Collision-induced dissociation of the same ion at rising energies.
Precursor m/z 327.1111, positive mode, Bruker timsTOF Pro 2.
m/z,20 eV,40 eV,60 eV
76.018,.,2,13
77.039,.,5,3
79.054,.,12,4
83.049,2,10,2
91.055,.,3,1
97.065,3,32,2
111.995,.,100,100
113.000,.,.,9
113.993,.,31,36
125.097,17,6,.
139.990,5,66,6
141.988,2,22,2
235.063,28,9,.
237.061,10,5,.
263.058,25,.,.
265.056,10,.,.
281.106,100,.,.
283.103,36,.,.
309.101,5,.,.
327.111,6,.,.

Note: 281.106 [C14H18ClN2O2+] is the top peak at low CE, replaced by 111.995 [C5H3ClN+] once the energy is high.
Fragmented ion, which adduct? [M+H]+. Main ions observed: 281.106 C14H18ClN2O2+, 263.058 C13H12ClN2O2+, 235.063 C12H12ClN2O+, 139.990 C6H3ClNO+, 125.097 C8H13O+, 111.995 C5H3ClN+, 97.065 C6H9O+, 83.049 C5H7O+. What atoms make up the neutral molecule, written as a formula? C15H19ClN2O4. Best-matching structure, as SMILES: CCOC1CC(NC(=O)c2ccc(Cl)cn2)(C(=O)O)C1(C)C. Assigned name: 1-(5-chloropyridine-2-amido)-3-ethoxy-2,2-dimethylcyclobutane-1-carboxylic acid.
